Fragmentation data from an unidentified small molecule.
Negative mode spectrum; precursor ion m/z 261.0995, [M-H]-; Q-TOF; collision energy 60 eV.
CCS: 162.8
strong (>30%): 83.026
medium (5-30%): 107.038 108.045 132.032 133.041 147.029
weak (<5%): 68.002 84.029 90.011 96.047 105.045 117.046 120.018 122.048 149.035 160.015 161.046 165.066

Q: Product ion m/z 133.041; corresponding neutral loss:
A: C5H8N2O2
Q: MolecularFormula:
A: C12H14N4O3
Q: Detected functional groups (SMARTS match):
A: amide; phenol; pyridine
Q: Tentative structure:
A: Cc1nc(CN(C)C(=O)c2cncc(C)c2O)no1
